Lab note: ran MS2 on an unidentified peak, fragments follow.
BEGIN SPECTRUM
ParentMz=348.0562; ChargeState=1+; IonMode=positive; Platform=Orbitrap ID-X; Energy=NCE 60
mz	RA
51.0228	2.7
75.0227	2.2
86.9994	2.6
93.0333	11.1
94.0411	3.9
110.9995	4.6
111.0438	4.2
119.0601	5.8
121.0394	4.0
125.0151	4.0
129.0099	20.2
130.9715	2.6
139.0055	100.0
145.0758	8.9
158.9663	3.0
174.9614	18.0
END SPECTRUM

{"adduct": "[M+H]+", "precursor_ion": "C16H15ClN3O2S+", "fragments": "174.9614 C6H4ClO2S+, 158.9663 C6H4ClOS+, 145.0758 C9H9N2+, 125.0151 C7H6Cl+, 119.0601 C7H7N2+, 110.9995 C6H4Cl+", "formula": "C16H14ClN3O2S", "smiles": "C1(n2cnc3ccccc32)CN(S(=O)(=O)c2ccccc2Cl)C1"}
